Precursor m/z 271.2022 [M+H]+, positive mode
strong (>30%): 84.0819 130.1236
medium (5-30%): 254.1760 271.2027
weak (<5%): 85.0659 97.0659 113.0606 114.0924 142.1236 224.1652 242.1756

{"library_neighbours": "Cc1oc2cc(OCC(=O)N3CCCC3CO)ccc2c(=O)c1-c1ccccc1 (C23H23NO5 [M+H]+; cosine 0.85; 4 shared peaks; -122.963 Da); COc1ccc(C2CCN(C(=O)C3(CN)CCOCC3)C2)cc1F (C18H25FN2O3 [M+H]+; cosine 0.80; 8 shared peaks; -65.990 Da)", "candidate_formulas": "C14H26N2O3 (+2.1 ppm), C12H23FN6 (-7.0 ppm), C7H23FN8O2 (+7.9 ppm), C14H26F4 (-7.9 ppm)", "formula": "C14H26N2O3", "smiles": "CCOC1CCCN(C(=O)C2(CN)CCOCC2)C1", "instrument": "Bruker timsTOF Pro 2", "collision_energy": "stepped 20/40/60 eV", "ccs": "163.2"}
